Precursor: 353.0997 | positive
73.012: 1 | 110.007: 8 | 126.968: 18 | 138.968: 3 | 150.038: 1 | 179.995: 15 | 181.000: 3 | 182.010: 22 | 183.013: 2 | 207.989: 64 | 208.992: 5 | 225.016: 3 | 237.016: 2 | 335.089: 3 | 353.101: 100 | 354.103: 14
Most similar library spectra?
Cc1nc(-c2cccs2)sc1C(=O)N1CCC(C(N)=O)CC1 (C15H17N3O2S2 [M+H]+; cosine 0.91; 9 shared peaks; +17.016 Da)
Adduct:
[M+H]+
Monoisotopic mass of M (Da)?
352.0915
Which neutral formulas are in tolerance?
C16H20N2O3S2 (+2.5 ppm), C21H17FO2S (-2.6 ppm), C16H20F4S2 (-5.2 ppm), C15H19F3O4S (-9.1 ppm), C13H13F5N4O2 (-9.8 ppm); 119 CHNOPSFCl formulas within 10 ppm
So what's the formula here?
C16H20N2O3S2
Best-matching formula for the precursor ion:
C16H21N2O3S2+
Can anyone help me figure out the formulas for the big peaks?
207.989 C9H6NOS2+, 182.010 C8H8NS2+, 179.995 C8H6NS2+
Translate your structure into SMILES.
Cc1nc(-c2cccs2)sc1C(=O)NCC(O)C1CCOCC1
What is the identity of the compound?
N-[2-hydroxy-2-(oxan-4-yl)ethyl]-4-methyl-2-(thiophen-2-yl)-1,3-thiazole-5-carboxamide
MS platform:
Bruker timsTOF Pro 2
Which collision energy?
stepped 20/40/60 eV
Collision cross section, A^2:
190.6
